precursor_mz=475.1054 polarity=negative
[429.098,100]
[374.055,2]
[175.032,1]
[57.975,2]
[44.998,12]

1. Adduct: [M+HCOO]-
2. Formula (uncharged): C21H17F3N4OS
3. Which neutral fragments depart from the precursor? CH2O2 (formic acid from the adduct) to 429.098
4. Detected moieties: amide, benzene ring, imidazole, trifluoromethyl
5. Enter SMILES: CCc1nn2c(CNC(=O)c3ccc(C(F)(F)F)cc3)c(-c3ccccc3)nc2s1
6. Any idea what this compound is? N-({2-ETHYL-6-PHENYLIMIDAZO[2,1-B][1,3,4]THIADIAZOL-5-YL}METHYL)-4-(TRIFLUOROMETHYL)BENZAMIDE
7. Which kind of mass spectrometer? Orbitrap ID-X
8. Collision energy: 15% (normalized)
